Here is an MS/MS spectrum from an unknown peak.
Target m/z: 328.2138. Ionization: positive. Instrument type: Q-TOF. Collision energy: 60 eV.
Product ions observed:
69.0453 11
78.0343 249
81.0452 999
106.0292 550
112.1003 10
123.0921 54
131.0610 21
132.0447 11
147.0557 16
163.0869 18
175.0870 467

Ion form [M+H]+; neutral M computed as 328.2138 - 1.0073 = 327.2065.
Tolerance 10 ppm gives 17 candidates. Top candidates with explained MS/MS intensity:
C15H26FN5O2 -1.6 ppm, 79%
C18H25N5O +1.9 ppm, 100%
C16H30N3O2P -3.2 ppm, 79%
Scoring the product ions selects C18H25N5O (mass error +1.9 ppm, RDBE 9).
Can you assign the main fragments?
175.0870 C10H11N2O+, loss of C8H15N3
123.0921 C7H11N2+, loss of C11H15N3O
106.0292 C6H4NO+, loss of C12H22N4
81.0452 C4H5N2+, loss of C14H21N3O
78.0343 C5H4N+, loss of C13H22N4O
These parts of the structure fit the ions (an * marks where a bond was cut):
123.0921 *Cc1nccn1C(C)C
106.0292 *C(=O)c1ccncc1
81.0452 *Cc1nccn1*
78.0343 *c1ccncc1
Top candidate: 1-{[1-(propan-2-yl)-1H-imidazol-2-yl]methyl}-4-(pyridine-4-carbonyl)-1,4-diazepane, C18H25N5O, SMILES CC(C)n1ccnc1CN1CCCN(C(=O)c2ccncc2)CC1
Isomers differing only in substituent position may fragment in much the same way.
